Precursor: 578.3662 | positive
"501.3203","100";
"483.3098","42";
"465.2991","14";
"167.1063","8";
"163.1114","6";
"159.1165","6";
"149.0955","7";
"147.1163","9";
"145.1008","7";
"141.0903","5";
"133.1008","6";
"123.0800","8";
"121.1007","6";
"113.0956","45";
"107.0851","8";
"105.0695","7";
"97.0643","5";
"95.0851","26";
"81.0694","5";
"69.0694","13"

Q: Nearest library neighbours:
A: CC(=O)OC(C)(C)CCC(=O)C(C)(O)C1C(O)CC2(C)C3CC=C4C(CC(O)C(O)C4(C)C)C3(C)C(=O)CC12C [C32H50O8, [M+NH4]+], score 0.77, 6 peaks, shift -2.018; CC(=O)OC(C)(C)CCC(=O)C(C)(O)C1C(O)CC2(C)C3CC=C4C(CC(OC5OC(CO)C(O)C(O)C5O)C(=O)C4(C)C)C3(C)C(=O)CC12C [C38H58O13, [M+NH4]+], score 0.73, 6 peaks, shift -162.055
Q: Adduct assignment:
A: [M+NH4]+
Q: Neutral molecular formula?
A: C32H48O8
Q: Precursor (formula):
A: C32H52NO8+
Q: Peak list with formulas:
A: 501.3203 C30H45O6+; 483.3098 C30H43O5+; 465.2991 C30H41O4+; 113.0956 C7H13O+; 95.0851 C7H11+
Q: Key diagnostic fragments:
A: 69.0694 = prenyl cation
Q: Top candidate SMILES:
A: CC(=O)OC(C)(C)CCC(=O)C(C)(O)C1C(O)CC2(C)C3CC=C4C(CC(O)C(=O)C4(C)C)C3(C)C(=O)CC12C
Q: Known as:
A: Dihydrocucurbitacin b
Q: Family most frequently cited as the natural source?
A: Cucurbitaceae
Q: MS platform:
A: Orbitrap ID-X
Q: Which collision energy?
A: NCE 15/20/60 merged
